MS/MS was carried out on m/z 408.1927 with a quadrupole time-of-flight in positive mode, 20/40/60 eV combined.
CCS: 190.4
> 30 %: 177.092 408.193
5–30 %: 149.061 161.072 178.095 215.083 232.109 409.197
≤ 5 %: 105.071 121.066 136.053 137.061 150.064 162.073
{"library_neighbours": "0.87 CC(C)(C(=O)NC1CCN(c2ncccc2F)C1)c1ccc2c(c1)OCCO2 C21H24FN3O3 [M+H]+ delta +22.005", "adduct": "[M+H]+", "formula": "C23H25N3O4", "groups": "amide; benzene ring; pyrimidine", "smiles": "Cc1cccc2c(=O)n(CCC(=O)NC(C)(C)c3ccc4c(c3)OCCO4)cnc12"}
